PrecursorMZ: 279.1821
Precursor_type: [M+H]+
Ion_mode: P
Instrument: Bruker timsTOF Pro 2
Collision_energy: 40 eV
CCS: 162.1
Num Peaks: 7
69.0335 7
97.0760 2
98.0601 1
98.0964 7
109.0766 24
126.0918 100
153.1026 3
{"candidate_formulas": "C14H22N4O2 (+2.0 ppm), C11H23FN4O3 (-2.1 ppm), C9H23ClN8 (+5.0 ppm); 7 CHNOPSFCl formulas within 10 ppm", "formula": "C14H22N4O2", "fragments": "126.0918 C7H12NO+, 109.0766 C6H9N2+, 98.0964 C6H12N+", "smiles": "C(CC)(C(=O)NCCc1nccn1C)N1CCCC1=O"}
